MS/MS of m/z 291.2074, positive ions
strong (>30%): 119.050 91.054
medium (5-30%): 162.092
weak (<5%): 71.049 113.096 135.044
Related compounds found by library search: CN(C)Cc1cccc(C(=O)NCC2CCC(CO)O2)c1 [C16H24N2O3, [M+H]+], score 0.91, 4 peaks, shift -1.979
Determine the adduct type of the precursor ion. [M+H]+
Which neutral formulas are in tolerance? C10H26N8S (0.0 ppm), C17H26N2O2 (+2.4 ppm), C10H23FN8O (+7.7 ppm); 8 CHNOPSFCl formulas within 10 ppm
What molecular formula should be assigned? C17H26N2O2
Any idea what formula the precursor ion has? C17H27N2O2+
Assign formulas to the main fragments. 162.092 C10H12NO+, 119.050 C8H7O+, 91.054 C7H7+, 71.049 C4H7O+
Proper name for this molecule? N,N-dimethyl-3-({[1-(oxolan-2-yl)propyl]amino}methyl)benzamide
Canonical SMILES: CCC(NCc1cccc(C(=O)N(C)C)c1)C1CCCO1
Instrument: Bruker timsTOF Pro 2
Collision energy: 40 eV
CCS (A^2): 174.7
